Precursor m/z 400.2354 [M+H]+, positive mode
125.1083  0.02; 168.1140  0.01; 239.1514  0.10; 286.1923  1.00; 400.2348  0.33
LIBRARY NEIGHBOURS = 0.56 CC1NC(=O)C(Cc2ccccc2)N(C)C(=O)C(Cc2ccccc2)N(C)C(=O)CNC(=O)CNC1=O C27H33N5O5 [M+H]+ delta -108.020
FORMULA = C21H29N5O3
FRAGMENTS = 286.1923 C17H24N3O+, 239.1514 C11H19N4O2+
SMILES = COCc1noc(C(C)N2CCN(CC(=O)N3CCCc4ccccc43)CC2)n1
INSTRUMENT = Bruker timsTOF Pro 2
COLLISION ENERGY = 20 eV
CCS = 198.4
